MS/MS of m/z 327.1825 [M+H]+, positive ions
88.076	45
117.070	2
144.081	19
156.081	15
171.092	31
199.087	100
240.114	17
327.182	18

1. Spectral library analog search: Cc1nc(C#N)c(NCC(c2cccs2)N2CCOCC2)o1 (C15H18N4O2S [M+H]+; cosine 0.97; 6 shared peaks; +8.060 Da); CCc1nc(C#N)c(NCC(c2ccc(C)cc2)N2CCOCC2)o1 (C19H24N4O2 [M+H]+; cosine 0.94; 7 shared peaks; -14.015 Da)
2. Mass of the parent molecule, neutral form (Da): 326.1743
3. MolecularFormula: C18H22N4O2
4. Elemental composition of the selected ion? C18H23N4O2+
5. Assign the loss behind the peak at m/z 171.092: C7H12N2O2
6. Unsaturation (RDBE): 10
7. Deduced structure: Cc1ccc(C(CNc2oc(C)nc2C#N)N2CCOCC2)cc1
8. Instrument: Bruker timsTOF Pro 2
9. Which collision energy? 20 eV
10. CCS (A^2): 179.3
